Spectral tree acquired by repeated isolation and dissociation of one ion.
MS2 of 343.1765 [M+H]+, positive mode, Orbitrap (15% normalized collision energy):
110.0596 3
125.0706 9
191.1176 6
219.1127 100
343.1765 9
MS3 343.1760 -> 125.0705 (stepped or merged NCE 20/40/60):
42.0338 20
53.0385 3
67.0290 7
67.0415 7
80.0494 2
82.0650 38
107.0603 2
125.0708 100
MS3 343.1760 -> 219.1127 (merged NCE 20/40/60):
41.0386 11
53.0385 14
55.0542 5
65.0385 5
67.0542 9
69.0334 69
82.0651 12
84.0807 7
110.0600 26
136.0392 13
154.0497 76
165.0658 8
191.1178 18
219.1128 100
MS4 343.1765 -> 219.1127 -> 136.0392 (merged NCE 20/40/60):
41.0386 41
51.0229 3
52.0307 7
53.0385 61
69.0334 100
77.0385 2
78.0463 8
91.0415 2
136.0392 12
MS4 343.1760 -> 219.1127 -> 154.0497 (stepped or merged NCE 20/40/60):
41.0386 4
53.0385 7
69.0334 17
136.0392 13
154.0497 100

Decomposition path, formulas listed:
C18H23N4O3+ -(C12H14N2O2)-> C6H9N2O+
C18H23N4O3+ -(C6H8N2O)-> C12H15N2O2+ -(C5H9N)-> C7H6NO2+
- Formula: C18H22N4O3
- Predicted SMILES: Cc1cc(C)nc(OC2CCCN(C(=O)c3cc(C4CC4)on3)C2)n1
